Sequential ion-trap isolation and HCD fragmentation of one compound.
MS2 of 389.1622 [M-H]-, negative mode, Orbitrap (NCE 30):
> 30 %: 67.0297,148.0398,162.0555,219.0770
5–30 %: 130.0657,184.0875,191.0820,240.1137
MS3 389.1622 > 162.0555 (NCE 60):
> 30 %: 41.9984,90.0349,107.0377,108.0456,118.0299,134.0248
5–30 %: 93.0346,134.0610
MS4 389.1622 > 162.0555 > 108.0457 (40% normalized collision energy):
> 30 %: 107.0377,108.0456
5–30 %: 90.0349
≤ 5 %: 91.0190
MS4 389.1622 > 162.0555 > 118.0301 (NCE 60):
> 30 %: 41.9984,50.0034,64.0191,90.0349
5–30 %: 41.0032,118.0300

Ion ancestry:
C22H21N4O3- -(C13H13N3O)-> C9H8NO2- -(C3H2O)-> C6H6NO-
C22H21N4O3- -(C13H13N3O)-> C9H8NO2- -(C2H4O)-> C7H4NO-
{"formula": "C22H22N4O3", "smiles": "CC1Oc2ccccc2N(CC(=O)NCc2ccccc2Cn2ccnc2)C1=O"}
